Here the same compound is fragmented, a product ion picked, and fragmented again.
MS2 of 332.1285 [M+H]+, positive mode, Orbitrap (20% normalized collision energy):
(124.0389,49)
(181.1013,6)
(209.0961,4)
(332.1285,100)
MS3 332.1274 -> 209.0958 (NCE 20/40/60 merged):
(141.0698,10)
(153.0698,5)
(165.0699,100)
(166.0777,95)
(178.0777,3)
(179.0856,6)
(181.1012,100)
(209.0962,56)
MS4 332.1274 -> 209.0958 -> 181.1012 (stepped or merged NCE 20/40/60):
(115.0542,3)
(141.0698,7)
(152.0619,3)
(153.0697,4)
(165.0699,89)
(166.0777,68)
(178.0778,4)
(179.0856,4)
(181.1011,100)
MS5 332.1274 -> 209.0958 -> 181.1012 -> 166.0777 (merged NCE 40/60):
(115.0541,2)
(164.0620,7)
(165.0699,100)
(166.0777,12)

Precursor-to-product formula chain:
C21H18NO3+ -(C6H5NO2)-> C15H13O+ -(CO)-> C14H13+ -(CH3)-> C13H10+
{"formula": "C21H17NO3", "smiles": "Cc1ccc(C(=O)C(OC(=O)c2ccncc2)c2ccccc2)cc1", "name": "2-(4-methylphenyl)-2-oxo-1-phenylethyl isonicotinate"}
